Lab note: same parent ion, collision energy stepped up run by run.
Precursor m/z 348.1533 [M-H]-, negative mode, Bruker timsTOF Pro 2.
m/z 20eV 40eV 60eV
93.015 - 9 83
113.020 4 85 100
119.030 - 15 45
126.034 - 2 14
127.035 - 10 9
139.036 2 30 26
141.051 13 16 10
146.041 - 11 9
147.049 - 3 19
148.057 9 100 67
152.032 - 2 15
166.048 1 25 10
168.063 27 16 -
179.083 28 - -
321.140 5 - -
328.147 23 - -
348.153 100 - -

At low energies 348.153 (C18H20F2N3O2-) dominates the spectrum; 113.020 (C6H3F2-) does so at high energies.
Q: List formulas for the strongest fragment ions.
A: 328.147 C18H19FN3O2-, 179.083 C9H11N2O2-, 168.063 C9H8F2N-, 166.048 C9H6F2N-, 152.032 C8H4F2N-, 148.057 C9H7FN-, 147.049 C9H6FN-, 146.041 C9H5FN-
Q: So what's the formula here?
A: C18H21F2N3O2
Q: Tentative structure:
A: c1cc(F)c2c(c1F)CCN(C(=O)NC(C)Cc1c(C)noc1C)C2
